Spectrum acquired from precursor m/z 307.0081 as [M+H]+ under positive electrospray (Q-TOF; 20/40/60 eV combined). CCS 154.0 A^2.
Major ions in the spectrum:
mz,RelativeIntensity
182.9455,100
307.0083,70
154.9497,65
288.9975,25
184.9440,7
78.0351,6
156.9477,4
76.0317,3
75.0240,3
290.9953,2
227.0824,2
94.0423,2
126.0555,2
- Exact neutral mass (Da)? 306.0004
- formula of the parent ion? C13H12BrN2O2+
- The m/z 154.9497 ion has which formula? C6H4Br+
- Losses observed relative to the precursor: H2O (water) to 288.9975
- What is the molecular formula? C13H11BrN2O2
- What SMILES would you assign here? c1ccc(Br)c(C(=O)Nc2ncccc2OC)c1
